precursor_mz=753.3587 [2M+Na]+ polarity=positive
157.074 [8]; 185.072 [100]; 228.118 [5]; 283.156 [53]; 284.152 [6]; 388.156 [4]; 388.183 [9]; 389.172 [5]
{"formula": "C20H23N5O2", "fragments": "283.156 C16H19N4O+, 185.072 C11H9N2O+, 157.074 C8H10N2Na+", "smiles": "n1oc(C)cc1CN1CCN(C(=O)c2cnn(-c3ccccc3C)c2)CC1", "instrument": "Bruker timsTOF Pro 2", "collision_energy": "60 eV", "ccs": "274.8"}
